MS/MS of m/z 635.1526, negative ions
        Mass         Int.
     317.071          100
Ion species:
[2M-H]-
Formula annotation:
C14H14N4O3S
Formula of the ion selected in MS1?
C28H27N8O6S2-
Which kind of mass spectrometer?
Bruker timsTOF Pro 2
CE:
20 eV
CCS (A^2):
277.3
